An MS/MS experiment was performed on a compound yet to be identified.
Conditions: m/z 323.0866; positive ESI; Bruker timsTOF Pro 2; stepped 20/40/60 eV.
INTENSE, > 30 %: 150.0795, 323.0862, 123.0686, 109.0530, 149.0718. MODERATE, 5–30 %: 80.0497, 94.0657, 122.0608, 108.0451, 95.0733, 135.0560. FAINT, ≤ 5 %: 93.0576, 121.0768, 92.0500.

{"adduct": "[M+H]+", "neutral_mass": "322.0787", "precursor_ion": "C15H16FN2O3S+", "fragments": "95.0733 C6H9N+, 94.0657 C6H8N+, 80.0497 C5H6N+", "formula": "C15H15FN2O3S", "rdbe": "9", "groups": "aniline nitrogen, sulfonamide, benzene ring, pyridine, aryl fluoride", "smiles": "Cc1cnc2c(c1)N(S(=O)(=O)c1cc(F)ccc1C)CCO2", "name": "1-(5-fluoro-2-methylbenzenesulfonyl)-7-methyl-1H,2H,3H-pyrido[2,3-b][1,4]oxazine"}
